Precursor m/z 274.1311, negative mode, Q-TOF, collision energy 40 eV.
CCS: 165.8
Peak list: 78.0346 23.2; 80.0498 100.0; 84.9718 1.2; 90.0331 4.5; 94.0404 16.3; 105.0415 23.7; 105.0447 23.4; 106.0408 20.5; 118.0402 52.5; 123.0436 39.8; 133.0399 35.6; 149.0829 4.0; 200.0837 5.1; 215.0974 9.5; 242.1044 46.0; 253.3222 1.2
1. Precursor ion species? [M-H]-
2. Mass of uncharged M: 275.1382
3. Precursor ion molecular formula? C13H16N5O2-
4. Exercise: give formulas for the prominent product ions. 242.1044 C12H12N5O-, 133.0399 C7H5N2O-, 118.0402 C6H4N3-, 105.0447 C6H5N2-, 80.0498 C5H6N-
5. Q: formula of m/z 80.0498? C5H6N-
6. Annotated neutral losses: CH4O (methanol) to 242.1044
7. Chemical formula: C13H17N5O2
8. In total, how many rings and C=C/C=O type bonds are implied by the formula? 8
9. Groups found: amide, methoxy, pyrrolidine
10. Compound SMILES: COC1CN(C(=O)c2cccn2C)CC1c1c[nH]nn1
11. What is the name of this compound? 4-[(3S,4S)-4-methoxy-1-(1-methyl-1H-pyrrole-2-carbonyl)pyrrolidin-3-yl]-1H-1,2,3-triazole
